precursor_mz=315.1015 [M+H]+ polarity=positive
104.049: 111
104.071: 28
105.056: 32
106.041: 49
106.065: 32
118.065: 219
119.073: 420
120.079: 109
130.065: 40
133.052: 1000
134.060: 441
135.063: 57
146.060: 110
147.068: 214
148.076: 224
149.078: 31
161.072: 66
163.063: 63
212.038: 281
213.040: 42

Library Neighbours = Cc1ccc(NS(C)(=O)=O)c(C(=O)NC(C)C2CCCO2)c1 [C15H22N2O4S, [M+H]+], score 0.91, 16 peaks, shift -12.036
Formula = C13H18N2O5S
Precursor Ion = C13H19N2O5S+
Fragments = 212.038 C9H10NO3S+, 133.052 C8H7NO+, 130.065 C9H8N+, 118.065 C8H8N+, 106.065 C7H8N+, 104.049 C7H6N+
Smiles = COC(=O)C(C)NC(=O)c1cc(C)ccc1NS(C)(=O)=O
Name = methyl (2S)-2-[(2-methanesulfonamido-5-methylphenyl)formamido]propanoate
Instrument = Bruker timsTOF Pro 2
Collision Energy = 40 eV
Ccs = 169.6
